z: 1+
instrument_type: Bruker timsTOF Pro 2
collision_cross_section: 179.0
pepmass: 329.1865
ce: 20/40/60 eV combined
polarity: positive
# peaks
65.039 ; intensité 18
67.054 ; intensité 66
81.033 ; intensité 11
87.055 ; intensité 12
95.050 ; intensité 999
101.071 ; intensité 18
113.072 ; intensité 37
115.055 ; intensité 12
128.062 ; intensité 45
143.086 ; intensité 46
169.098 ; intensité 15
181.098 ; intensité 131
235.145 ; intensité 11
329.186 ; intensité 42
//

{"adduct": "[M+H]+", "formula": "C19H24N2O3", "smiles": "CC(c1ccco1)N(C)C(=O)NCC1CCOC1c1ccccc1"}
